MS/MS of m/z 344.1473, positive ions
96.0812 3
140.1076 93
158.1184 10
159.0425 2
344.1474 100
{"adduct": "[M+H]+", "candidate_formulas": "C17H20F3NO3 (+1.4 ppm), C20H22FNOS (-1.7 ppm), C19H21NO5 (-5.7 ppm), C12H21N7O3S (-7.7 ppm), C13H16F3N7O (+9.3 ppm); 54 CHNOPSFCl formulas within 10 ppm", "formula": "C17H20F3NO3", "groups": "carboxylic acid; amide; benzene ring; trifluoromethyl", "smiles": "O=C(O)CC1CCCN(C(=O)Cc2ccc(C(F)(F)F)cc2)CC1", "instrument": "Bruker timsTOF Pro 2", "collision_energy": "20 eV", "ccs": "178.5"}
